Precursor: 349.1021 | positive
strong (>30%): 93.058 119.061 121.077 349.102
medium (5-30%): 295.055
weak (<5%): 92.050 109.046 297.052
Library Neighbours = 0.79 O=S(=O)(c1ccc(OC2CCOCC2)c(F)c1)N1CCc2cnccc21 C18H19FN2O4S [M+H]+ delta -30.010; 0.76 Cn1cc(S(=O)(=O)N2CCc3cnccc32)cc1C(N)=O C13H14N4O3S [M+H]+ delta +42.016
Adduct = [M+H]+
Neutral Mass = 348.0944
Formula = C17H17FN2O3S
Groups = sulfonamide, benzene ring, pyridine, aryl fluoride
Smiles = O=S(=O)(c1cc(F)ccc1OCC1CC1)N1CCc2cnccc21
Name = 1-[2-(cyclopropylmethoxy)-5-fluorobenzenesulfonyl]-1H,2H,3H-pyrrolo[3,2-c]pyridine
Instrument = Bruker timsTOF Pro 2
Collision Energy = 20/40/60 eV combined
Ccs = 176.3
